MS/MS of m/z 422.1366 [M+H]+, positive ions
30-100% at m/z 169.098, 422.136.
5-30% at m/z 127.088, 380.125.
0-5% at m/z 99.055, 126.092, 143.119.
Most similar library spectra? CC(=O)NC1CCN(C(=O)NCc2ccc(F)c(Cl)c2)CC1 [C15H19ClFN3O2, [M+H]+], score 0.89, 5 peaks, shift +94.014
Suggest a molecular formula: C17H22F3N3O4S
Precursor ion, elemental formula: C17H23F3N3O4S+
What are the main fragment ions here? 380.125 C15H21F3N3O3S+; 127.088 C6H11N2O+
Inferred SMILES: CC(=O)NC1CCN(C(=O)NCc2cc(C(F)(F)F)cc(S(C)(=O)=O)c2)CC1
MS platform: Bruker timsTOF Pro 2
CE: 20 eV
CCS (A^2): 218.6
